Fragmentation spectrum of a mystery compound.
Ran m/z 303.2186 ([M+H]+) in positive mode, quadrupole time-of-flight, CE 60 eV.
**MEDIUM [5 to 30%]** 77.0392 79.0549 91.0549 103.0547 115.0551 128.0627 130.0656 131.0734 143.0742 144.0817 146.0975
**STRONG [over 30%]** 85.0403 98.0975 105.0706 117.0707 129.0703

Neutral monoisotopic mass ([M+H]+): 303.2186 - 1.0073 = 302.2113 Da
Neutral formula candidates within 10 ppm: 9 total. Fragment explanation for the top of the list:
C14H27FN4O2 -1.6 ppm, 43%
C17H26N4O +2.2 ppm, 100%
C10H23FN10 +7.3 ppm, 53%
Consensus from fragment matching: C17H26N4O (+2.2 ppm error, RDBE 7).
So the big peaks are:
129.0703 C10H9+, loss of C7H18N4O
117.0707 C9H9+, loss of C8H18N4O
105.0706 C8H9+, loss of C9H18N4O
98.0975 C6H12N+, loss of C11H15N3O
85.0403 C3H5N2O+, loss of C14H22N2
Interpreted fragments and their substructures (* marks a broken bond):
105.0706 *Cc1ccccc1C*
Structure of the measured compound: 4-(aminomethyl)-N-[(1,2,3,4-tetrahydroisoquinolin-3-yl)methyl]piperidine-1-carboxamide, C17H26N4O, NCC1CCN(C(=O)NCC2Cc3ccccc3CN2)CC1.
